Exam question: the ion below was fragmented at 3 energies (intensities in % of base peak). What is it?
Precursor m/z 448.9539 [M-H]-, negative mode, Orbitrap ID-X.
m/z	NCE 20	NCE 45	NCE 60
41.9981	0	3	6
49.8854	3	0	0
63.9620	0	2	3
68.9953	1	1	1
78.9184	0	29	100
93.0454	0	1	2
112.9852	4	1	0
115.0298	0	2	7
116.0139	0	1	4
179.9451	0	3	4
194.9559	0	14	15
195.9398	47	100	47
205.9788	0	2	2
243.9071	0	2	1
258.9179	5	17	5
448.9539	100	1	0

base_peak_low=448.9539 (C14H9BrF3N4O3S-); base_peak_high=78.9184 (Br-)
- State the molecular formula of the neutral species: C14H10BrF3N4O3S
- Which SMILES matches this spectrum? N#Cc1cc(Br)cc(S(=O)(=O)NC(=O)Cc2ccn(CC(F)(F)F)n2)c1
